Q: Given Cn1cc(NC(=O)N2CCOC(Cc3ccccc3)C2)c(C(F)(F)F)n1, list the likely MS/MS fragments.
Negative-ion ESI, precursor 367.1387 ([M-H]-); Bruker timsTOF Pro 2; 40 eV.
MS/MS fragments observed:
**dominant** 174.999
**intermediate** 84.045 [C4H6NO-] 91.055 [C7H7-] 190.023
**minor** 95.025 [C4H3N2O-] 149.020 164.042 [C5H5F3N3-] 190.027
Ion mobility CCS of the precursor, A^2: 188.2
